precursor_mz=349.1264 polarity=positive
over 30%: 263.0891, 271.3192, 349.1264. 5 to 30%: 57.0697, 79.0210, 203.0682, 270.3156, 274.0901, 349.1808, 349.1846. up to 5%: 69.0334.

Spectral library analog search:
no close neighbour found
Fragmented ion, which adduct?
[M+Na]+
Anyone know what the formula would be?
C16H22O7
Any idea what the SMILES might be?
CC=CC(=O)OC1C=CC(O)C(OC(C)=O)CCC(=O)OC1C
Which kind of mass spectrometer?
Orbitrap ID-X
Collision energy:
NCE 20/30/60 merged
